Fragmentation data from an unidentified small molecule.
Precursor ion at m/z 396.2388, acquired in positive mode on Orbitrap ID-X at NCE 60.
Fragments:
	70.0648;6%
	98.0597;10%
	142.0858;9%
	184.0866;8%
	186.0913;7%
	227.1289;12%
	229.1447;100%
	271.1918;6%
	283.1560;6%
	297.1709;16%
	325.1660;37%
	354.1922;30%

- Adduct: [M+H]+
- Exact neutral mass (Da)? 395.2321
- Proposed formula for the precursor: C22H30N5O2+
- Annotate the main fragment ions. 354.1922 C19H24N5O2+; 325.1660 C18H21N4O2+; 297.1709 C17H21N4O+; 229.1447 C13H17N4+; 227.1289 C13H15N4+; 184.0866 C11H10N3+; 142.0858 C7H12NO2+; 98.0597 C5H8NO+
- Give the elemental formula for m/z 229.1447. C13H17N4+
- What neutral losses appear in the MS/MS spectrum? C3H6 (propene) to 354.1922
- Any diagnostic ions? 70.0648 = pyrrolinium (proline/pyrrolidine immonium)
- Neutral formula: C22H29N5O2
- Unsaturation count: 11
- Please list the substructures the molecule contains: amide, lactam, aniline nitrogen, benzene ring, pyrrolidine, imidazole
- Structure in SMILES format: CC(C)n1c(N2CC3CN(C(=O)C4CCC(=O)NC4)CC3C2)nc2ccccc21
